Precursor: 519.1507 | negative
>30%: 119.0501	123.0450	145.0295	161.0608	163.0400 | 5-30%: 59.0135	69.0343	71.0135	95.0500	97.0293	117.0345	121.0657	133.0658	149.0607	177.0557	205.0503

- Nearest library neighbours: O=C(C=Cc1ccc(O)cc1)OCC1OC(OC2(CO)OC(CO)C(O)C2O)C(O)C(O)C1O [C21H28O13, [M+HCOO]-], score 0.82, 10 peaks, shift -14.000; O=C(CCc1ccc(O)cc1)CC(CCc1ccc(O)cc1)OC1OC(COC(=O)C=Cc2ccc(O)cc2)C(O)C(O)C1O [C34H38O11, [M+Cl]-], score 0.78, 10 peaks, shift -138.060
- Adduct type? [M-H]-
- Which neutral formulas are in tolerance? C25H28O12 (-0.2 ppm), C14H27ClF6N8O2S (+1.8 ppm), C13H31F3N6O8S2 (-3.3 ppm); 262 CHNOPSFCl formulas within 5 ppm
- Chemical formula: C25H28O12
- Assign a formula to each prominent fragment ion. 163.0400 C9H7O3-, 161.0608 C10H9O2-, 145.0295 C9H5O2-, 133.0658 C9H9O-, 123.0450 C7H7O2-, 119.0501 C8H7O-, 117.0345 C8H5O-, 69.0343 C4H5O-
- Any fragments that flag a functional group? 163.0400 = coumarate; 59.0135 = acetate or sugar cross-ring ion
- Molecular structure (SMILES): C=C1C(O)CC2C(C(=O)O)=COC(OC3OC(COC(=O)C=Cc4ccc(O)cc4)C(O)C(O)C3O)C12
- Instrument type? Orbitrap ID-X
- Which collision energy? NCE 60
